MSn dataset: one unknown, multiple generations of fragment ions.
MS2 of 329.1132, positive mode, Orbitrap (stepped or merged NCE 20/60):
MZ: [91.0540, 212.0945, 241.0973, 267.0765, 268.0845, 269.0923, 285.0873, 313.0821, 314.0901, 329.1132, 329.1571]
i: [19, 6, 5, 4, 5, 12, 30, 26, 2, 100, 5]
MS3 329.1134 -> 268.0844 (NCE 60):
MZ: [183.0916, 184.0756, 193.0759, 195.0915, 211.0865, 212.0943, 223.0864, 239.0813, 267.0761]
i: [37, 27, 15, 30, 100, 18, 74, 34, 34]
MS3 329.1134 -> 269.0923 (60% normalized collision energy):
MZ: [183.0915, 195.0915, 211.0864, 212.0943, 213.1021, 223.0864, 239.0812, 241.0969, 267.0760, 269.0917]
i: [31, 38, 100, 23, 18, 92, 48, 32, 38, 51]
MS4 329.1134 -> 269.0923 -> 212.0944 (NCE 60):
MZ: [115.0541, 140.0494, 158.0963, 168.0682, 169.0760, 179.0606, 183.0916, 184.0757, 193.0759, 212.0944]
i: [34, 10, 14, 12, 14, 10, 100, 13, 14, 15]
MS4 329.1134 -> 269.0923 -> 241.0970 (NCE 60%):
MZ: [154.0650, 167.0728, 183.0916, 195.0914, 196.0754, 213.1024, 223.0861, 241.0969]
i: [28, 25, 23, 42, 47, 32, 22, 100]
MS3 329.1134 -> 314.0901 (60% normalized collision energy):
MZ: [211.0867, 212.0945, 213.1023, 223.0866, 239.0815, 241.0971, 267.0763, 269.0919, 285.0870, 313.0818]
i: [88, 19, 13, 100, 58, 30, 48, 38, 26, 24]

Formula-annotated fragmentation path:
C17H17N2O5+ -(C2H5O2)-> C15H12N2O3+
C17H17N2O5+ -(C2H4O2)-> C15H13N2O3+ -(CO)-> C14H13N2O2+
C17H17N2O5+ -(CH3)-> C16H14N2O5+
Q: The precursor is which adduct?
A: [M+H]+
Q: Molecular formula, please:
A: C17H16N2O5
Q: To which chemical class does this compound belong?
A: Naphthyridines
Q: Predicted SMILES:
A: COc1cc2nc(O)c3c(C)nc(C)c(C(=O)O)c3c2cc1OC
Q: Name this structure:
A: 8,9-dimethoxy-2,4-dimethyl-5-oxo-5,6-dihydrobenzo[c][2,7]naphthyridine-1-carboxylic acid
